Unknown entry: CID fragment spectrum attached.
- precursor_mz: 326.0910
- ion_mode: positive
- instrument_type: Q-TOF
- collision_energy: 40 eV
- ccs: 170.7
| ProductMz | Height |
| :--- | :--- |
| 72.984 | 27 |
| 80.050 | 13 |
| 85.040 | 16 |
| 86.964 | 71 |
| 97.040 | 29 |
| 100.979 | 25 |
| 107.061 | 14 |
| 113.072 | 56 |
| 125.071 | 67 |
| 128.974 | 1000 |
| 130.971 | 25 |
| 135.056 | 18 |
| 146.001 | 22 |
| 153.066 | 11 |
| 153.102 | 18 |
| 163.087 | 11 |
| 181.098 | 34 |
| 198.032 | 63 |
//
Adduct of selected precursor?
[M+H]+
Molecular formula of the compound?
C14H16ClN3O4
Structural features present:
amide; furan; pyrazole; aryl chloride
Molecular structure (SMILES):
CCn1cc(OC2COCC2NC(=O)c2ccoc2Cl)cn1
